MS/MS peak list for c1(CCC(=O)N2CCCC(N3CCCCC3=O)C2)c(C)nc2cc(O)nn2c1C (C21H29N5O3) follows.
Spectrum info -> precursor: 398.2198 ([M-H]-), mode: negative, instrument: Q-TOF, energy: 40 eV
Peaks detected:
strong (>30%): 98.061 [C5H8NO-] 162.068 [C8H8N3O-] 174.067 [C9H8N3O-] 175.074 216.078 [C11H10N3O2-] 398.222 [C21H28N5O3-]
weak (<5%): 181.134 [C10H17N2O-]
CCS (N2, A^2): 191.4
